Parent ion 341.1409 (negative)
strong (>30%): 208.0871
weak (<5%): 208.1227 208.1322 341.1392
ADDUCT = [M-H]-
CANDIDATE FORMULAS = C21H18N4O (+0.3 ppm), C15H25F3O3S (+1.5 ppm), C12H24ClFN4O4 (+3.4 ppm); 29 CHNOPSFCl formulas within 5 ppm
FORMULA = C21H18N4O
FRAGMENTS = 208.0871 C13H10N3-
RDBE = 15
GROUPS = urea, benzene ring, pyridine, imidazole
NAME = 1-BENZYL-3-{2-PHENYLIMIDAZO[1,2-A]PYRIDIN-3-YL}UREA
SMILES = n1c(-c2ccccc2)c(NC(=O)NCc2ccccc2)n2ccccc12
INSTRUMENT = Orbitrap ID-X
COLLISION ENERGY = 30% (normalized)
